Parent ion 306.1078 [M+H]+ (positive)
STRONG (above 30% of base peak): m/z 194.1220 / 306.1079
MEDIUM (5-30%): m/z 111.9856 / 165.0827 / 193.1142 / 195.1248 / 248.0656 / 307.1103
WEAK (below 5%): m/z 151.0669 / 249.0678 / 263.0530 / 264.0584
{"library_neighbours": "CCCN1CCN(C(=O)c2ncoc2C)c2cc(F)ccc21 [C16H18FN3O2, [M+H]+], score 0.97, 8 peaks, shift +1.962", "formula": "C15H16FN3OS", "fragments": "194.1220 C11H15FN2+, 193.1142 C11H14FN2+, 111.9856 C4H2NOS+", "smiles": "CCCN1CCN(C(=O)c2cscn2)c2cc(F)ccc21", "instrument": "Bruker timsTOF Pro 2", "collision_energy": "20 eV", "ccs": "166.3"}
